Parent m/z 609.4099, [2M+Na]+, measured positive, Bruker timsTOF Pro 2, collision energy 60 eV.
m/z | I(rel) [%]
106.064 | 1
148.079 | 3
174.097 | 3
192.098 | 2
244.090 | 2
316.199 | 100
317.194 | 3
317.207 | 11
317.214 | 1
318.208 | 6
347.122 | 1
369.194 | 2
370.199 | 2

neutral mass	293.2103
formula	C16H27N3O2
fragments	316.199 C16H27N3NaO2+
rdbe	5
smiles	c12cnn(C)c1CCCN(C(=O)CC(O)CC(C)(C)C)C2
